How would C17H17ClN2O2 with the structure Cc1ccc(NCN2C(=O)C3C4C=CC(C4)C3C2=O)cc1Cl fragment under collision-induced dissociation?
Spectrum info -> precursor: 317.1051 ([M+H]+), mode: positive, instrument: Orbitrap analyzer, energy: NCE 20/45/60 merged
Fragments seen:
strong (>30%): 232.0160 [C12H7ClNO2+] 317.1048 [C17H18ClN2O2+]
medium (5-30%): 169.0521 [C8H10ClN2+] 204.0211 [C11H7ClNO+]
weak (<5%): 78.0336 96.0438 106.0283 [C6H4NO+] 140.0493 149.0150 176.0261 197.0466 [C9H10ClN2O+] 209.0165
